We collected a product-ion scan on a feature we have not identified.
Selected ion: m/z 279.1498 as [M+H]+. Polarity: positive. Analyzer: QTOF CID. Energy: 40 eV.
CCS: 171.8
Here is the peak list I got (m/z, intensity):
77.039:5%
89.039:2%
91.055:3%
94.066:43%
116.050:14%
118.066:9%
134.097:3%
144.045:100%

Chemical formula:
C18H18N2O
2D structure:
c1cc(C(C)C)ccc1NC(=O)c1c[nH]c2ccccc12
